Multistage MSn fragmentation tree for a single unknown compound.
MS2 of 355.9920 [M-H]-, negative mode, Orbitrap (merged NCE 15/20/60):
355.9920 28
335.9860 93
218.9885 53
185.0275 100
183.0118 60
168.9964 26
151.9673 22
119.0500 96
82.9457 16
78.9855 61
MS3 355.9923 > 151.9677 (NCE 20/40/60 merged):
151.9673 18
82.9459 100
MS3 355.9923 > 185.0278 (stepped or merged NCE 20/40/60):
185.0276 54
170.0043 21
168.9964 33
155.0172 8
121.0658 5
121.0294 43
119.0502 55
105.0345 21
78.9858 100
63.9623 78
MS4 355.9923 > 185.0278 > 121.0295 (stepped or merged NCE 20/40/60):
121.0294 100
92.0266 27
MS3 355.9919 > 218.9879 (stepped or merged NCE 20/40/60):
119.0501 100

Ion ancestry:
C12H13Cl2FNO4S- -(C8H9FO3S)-> C4H4Cl2NO-
C12H13Cl2FNO4S- -(C4H4Cl2FNO)-> C8H9O3S-
Question: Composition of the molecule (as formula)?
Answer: C12H14Cl2FNO4S
Question: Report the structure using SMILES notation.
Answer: CS(=O)(=O)c1ccc(C(O)C(CF)NC(=O)C(Cl)Cl)cc1
Question: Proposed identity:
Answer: Florfenicol
